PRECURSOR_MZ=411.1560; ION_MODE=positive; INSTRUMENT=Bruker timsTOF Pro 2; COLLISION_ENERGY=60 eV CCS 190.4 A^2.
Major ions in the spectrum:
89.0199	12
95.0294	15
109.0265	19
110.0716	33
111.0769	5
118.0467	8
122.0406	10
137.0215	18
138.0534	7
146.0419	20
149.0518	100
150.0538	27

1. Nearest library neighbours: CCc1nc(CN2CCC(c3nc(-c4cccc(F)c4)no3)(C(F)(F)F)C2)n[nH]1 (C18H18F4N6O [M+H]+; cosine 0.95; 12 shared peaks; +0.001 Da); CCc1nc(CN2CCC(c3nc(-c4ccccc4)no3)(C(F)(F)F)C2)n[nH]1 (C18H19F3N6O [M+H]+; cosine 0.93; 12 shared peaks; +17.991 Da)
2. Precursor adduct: [M+H]+
3. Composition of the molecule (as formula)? C18H18F4N6O
4. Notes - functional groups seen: tertiary amine, benzene ring, pyrrolidine, trifluoromethyl, aryl fluoride
5. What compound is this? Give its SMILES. C1CN(Cc2n[nH]c(CC)n2)CC1(c1nc(-c2ccc(F)cc2)no1)C(F)(F)F
